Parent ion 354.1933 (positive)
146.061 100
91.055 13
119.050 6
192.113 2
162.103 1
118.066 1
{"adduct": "[M+H]+", "neutral_mass": "353.1852", "formula": "C19H23N5O2", "fragments": "146.061 C9H8NO+, 119.050 C8H7O+, 91.055 C7H7+", "smiles": "COc1ccc(CNCC2CCC(c3nc(C4CC4)n[nH]3)O2)cc1C#N", "instrument": "Bruker timsTOF Pro 2", "collision_energy": "40 eV", "ccs": "184.9"}
